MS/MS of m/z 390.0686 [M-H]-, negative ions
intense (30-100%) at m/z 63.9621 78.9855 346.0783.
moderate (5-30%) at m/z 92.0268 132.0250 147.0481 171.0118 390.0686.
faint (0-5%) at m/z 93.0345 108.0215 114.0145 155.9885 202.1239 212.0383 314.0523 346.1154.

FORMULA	C15H21NO7S2
FRAGMENTS	346.0783 C14H20NO5S2-; 78.9855 CH3O2S-; 63.9621 O2S-
RDBE	6
SMILES	COc1ccc(S(=O)(=O)N2CCCC(S(C)(=O)=O)CC2)cc1C(=O)O
INSTRUMENT	Orbitrap ID-X, MSn scans merged into one pseudo-MS2
COLLISION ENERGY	NCE 15/20/30/40/60 merged
